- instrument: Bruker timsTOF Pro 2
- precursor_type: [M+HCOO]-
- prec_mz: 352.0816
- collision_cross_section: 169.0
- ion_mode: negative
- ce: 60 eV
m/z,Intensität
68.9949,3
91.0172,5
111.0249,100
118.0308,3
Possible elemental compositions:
C9H19ClFNO7 (0.0 ppm), C8H19F2N3O3S2 (-0.6 ppm), C13H13F4NO3 (+0.8 ppm), C15H14FNO5 (-7.2 ppm); 54 CHNOPSFCl formulas within 10 ppm
What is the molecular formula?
C13H13F4NO3
Note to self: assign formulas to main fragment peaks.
111.0249 C6H4FO-; 91.0172 C6H3O-; 68.9949 CF3-
Inferred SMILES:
O=C(COc1ccccc1F)N1CCC(O)(C(F)(F)F)C1
